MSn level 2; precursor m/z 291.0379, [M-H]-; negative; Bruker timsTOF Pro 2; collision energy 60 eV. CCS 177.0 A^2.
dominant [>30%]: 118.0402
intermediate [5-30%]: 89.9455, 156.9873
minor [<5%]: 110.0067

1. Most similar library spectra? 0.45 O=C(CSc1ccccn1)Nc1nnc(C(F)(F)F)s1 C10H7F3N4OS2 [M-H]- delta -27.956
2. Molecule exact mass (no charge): 292.0453
3. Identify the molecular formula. C12H12N4OS2
4. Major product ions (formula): 110.0067 C5H4NS-
5. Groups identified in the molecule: amide, thioether, pyridine
6. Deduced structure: O=C(CSc1nnc(C2CC2)s1)Nc1ccncc1
